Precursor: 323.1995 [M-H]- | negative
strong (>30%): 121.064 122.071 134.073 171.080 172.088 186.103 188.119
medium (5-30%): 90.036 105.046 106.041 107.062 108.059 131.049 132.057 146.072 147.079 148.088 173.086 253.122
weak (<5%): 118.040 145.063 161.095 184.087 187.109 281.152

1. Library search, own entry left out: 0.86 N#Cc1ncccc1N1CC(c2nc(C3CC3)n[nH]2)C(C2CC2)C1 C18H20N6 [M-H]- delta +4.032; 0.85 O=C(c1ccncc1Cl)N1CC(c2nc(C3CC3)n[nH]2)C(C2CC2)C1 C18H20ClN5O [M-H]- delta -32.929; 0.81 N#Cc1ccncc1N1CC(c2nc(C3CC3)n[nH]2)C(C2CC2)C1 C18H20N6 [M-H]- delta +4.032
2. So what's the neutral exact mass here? 324.2062
3. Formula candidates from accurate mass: C18H24N6 (+1.6 ppm), C15H25FN6O (-1.9 ppm), C14H29FN2O5 (+2.2 ppm); 24 CHNOPSFCl formulas within 10 ppm
4. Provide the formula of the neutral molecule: C18H24N6
5. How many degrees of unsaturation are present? 10
6. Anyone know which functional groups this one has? pyrrolidine, pyrimidine
7. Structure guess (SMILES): C1CC1c1n[nH]c(C2CN(c3ncc(C)c(C)n3)CC2C2CC2)n1
8. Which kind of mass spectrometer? Bruker timsTOF Pro 2
9. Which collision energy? 60 eV
10. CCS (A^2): 192.7
